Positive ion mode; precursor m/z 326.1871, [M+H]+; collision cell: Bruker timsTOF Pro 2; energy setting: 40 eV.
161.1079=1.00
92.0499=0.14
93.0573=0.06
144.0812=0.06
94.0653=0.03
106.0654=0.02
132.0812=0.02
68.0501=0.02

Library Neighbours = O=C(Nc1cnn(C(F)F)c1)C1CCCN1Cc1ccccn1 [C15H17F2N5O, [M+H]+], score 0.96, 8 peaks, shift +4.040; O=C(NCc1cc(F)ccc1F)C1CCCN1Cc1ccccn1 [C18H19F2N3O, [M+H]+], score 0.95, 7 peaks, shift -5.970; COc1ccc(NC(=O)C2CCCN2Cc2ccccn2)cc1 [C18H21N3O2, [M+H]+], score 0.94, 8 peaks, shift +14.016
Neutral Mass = 325.1790
Candidate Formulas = C14H26F3N3S (-0.4 ppm), C13H29Cl2N5 (-0.5 ppm), C11H25ClFN7O (+1.6 ppm), C19H23N3O2 (+2.4 ppm), C14H23F4N3O (+6.5 ppm); 28 CHNOPSFCl formulas within 10 ppm
Formula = C19H23N3O2
Fragments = 161.1079 C10H13N2+, 93.0573 C6H7N+, 92.0499 C6H6N+
Smiles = COc1ccc(C)cc1NC(=O)C1CCCN1Cc1ccccn1
Name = N-(2-methoxy-5-methylphenyl)-1-[(pyridin-2-yl)methyl]pyrrolidine-2-carboxamide
